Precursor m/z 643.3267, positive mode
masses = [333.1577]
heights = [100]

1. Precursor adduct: [2M+Na]+
2. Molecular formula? C19H22N2O2
3. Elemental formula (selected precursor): C38H44N4NaO4+
4. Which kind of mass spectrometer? Bruker timsTOF Pro 2
5. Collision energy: stepped 20/40/60 eV
6. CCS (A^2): 244.6
